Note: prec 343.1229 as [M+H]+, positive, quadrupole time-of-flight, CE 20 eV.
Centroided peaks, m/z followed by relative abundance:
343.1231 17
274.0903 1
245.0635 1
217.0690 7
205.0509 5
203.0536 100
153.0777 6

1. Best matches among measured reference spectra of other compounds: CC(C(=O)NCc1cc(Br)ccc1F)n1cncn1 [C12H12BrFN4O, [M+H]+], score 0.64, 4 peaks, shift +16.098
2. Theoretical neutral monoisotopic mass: 342.1150
3. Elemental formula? C17H18N4O2S
4. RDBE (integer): 11
5. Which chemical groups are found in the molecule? amide, methoxy, benzene ring, thiophene
6. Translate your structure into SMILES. COc1ccc(-c2csc(CNC(=O)C(C)n3cncn3)c2)cc1
